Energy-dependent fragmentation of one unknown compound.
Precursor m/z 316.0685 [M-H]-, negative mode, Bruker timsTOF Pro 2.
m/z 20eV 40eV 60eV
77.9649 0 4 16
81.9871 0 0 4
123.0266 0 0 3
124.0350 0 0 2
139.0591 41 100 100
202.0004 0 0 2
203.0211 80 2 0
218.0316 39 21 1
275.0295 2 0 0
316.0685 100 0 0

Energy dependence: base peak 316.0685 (C13H18NO4S2-) at low CE -> 139.0591 (C8H11S-) at high CE.
1. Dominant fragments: 218.0316 C8H12NO2S2-, 203.0211 C8H11O2S2-, 139.0591 C8H11S-, 77.9649 NO2S-
2. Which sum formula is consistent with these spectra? C13H19NO4S2
3. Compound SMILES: C=CCC(NS(=O)(=O)c1ccc(C(C)(C)C)s1)C(=O)O
4. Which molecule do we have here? 2-(5-tert-butylthiophene-2-sulfonamido)pent-4-enoic acid
